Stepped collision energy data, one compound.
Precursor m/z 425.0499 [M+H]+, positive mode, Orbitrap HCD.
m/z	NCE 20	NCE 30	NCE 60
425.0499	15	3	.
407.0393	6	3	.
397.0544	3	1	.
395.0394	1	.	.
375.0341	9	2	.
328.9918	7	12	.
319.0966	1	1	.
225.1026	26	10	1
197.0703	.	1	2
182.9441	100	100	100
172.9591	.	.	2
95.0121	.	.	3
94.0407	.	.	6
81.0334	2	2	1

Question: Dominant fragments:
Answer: 328.9918 C15H10BrN2O2+, 225.1026 C14H13N2O+, 182.9441 C7H4BrO+
Question: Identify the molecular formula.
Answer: C21H17BrN2O3
Question: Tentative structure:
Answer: O=C(Nc1ccc2c(c1)N(C(=O)c1ccco1)CCC2)c1ccccc1Br
